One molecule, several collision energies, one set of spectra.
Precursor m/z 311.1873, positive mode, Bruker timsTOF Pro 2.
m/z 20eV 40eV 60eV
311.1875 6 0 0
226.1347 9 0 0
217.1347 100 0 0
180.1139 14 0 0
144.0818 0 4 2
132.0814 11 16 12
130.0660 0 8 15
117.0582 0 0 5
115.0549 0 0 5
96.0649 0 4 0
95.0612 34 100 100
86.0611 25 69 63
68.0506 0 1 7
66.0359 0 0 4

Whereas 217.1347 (C13H17N2O+) is the most intense fragment under gentle conditions, 95.0612 (C5H7N2+) prevails under harsh ones.
Fragmented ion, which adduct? [M+H]+
Dominant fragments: 217.1347 C13H17N2O+; 180.1139 C9H14N3O+; 132.0814 C9H10N+; 130.0660 C9H8N+; 95.0612 C5H7N2+; 86.0611 C4H8NO+
Formula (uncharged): C18H22N4O
Structure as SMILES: Cc1n[nH]cc1CN1CCOCC1Cc1c[nH]c2ccccc12
Give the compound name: 3-({4-[(3-methyl-1H-pyrazol-4-yl)methyl]morpholin-3-yl}methyl)-1H-indole
